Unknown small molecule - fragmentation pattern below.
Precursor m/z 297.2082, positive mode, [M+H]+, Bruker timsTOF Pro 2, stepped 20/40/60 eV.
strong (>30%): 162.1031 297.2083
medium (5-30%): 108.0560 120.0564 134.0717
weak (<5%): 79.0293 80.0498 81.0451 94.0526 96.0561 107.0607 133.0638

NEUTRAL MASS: 296.2001
PRECURSOR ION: C18H25N4+
FRAGMENTS: 162.1031 C9H12N3+; 134.0717 C7H8N3+; 108.0560 C5H6N3+
FORMULA: C18H24N4
RDBE: 9
GROUPS: secondary amine, aniline nitrogen, benzene ring, piperidine
SMILES: c1ccc(CCCNC2CCCN(c3cccnn3)C2)cc1
NAME: N-(3-phenylpropyl)-1-(pyridazin-3-yl)piperidin-3-amine
